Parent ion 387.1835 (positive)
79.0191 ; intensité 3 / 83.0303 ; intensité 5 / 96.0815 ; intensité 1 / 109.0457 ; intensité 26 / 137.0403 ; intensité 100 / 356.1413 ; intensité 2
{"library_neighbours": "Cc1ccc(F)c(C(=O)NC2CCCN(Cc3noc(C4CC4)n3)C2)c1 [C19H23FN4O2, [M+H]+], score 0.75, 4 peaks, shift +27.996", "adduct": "[M+H]+", "candidate_formulas": "C20H23FN4O3 (+2.1 ppm), C12H22N10O5 (-3.2 ppm), C15H24ClFN8O (+4.3 ppm), C13H26N10S2 (-5.5 ppm); 90 CHNOPSFCl formulas within 10 ppm", "formula": "C20H23FN4O3", "diagnostic_ions": "109.0457 = fluorobenzyl", "groups": "amide, benzene ring, piperidine, pyrazole, aryl fluoride", "smiles": "CNC(=O)c1cc2n(n1)CC1(CCN(C(=O)c3cc(C)ccc3F)CC1)OC2", "instrument": "Bruker timsTOF Pro 2", "collision_energy": "60 eV", "ccs": "201.4"}
